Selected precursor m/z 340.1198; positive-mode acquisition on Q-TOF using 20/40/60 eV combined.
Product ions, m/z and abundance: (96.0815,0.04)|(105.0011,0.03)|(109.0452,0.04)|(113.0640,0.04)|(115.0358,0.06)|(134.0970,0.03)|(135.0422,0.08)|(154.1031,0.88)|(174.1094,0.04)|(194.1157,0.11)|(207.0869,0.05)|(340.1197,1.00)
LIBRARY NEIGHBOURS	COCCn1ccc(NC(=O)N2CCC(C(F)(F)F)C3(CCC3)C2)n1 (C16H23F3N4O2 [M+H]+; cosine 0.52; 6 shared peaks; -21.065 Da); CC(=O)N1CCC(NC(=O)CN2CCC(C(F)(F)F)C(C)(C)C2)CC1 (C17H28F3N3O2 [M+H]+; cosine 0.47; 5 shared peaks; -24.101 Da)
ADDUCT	[M+H]+
NEUTRAL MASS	339.1116
FORMULA	C14H20F3NO3S
PRECURSOR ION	C14H21F3NO3S+
SMILES	O=C(CS(=O)(=O)C1CC1)N1CCC(C(F)(F)F)C2(CCC2)C1
NAME	2-(cyclopropanesulfonyl)-1-[9-(trifluoromethyl)-6-azaspiro[3.5]nonan-6-yl]ethan-1-one
